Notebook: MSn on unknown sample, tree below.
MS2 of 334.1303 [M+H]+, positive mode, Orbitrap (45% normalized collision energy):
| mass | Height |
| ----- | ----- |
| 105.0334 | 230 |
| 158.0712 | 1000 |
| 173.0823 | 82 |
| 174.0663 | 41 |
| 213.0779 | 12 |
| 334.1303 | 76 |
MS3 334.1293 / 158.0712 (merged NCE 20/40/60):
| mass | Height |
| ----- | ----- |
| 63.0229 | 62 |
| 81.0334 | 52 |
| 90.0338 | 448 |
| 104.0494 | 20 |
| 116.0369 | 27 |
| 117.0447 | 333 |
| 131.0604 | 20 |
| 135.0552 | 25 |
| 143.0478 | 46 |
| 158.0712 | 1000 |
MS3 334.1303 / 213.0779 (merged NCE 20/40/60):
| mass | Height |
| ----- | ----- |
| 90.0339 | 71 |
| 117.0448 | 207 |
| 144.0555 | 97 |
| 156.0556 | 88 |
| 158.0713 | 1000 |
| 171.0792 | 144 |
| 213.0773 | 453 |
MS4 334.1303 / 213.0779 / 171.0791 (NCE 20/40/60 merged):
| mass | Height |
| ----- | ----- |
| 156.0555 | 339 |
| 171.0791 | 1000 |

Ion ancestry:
C18H16N5O2+, minus C9H8N2O2 gives C9H8N3+
C18H16N5O2+, minus C7H7NO gives C11H9N4O+, minus CNO gives C10H9N3+
{"formula": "C18H15N5O2", "name": "N-{[3-(1-METHYL-1H-1,3-BENZODIAZOL-5-YL)-1,2,4-OXADIAZOL-5-YL]METHYL}BENZAMIDE", "smiles": "Cn1cnc2cc(-c3noc(CNC(=O)c4ccccc4)n3)ccc21"}
